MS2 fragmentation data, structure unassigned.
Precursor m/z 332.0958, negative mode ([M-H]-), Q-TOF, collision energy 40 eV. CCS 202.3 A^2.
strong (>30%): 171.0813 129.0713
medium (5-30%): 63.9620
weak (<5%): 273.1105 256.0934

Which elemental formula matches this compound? C17H19NO4S
Q: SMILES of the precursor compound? Cc1oc(-c2ccccc2)c(C(=O)NC2CCS(=O)(=O)C2)c1C
